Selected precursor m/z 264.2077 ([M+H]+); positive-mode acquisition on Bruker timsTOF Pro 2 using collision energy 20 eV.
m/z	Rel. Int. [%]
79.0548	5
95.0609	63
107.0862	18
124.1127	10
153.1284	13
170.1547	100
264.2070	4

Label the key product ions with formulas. 170.1547 C10H20NO+, 153.1284 C10H17O+, 124.1127 C8H14N+, 107.0862 C8H11+, 95.0609 C5H7N2+. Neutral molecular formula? C15H25N3O. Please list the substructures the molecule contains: secondary amine; pyrazole. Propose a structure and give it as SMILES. CCOC1CC(NCc2c[nH]nc2C)C12CCCC2. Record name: 3-ethoxy-N-[(3-methyl-1H-pyrazol-4-yl)methyl]spiro[3.4]octan-1-amine.
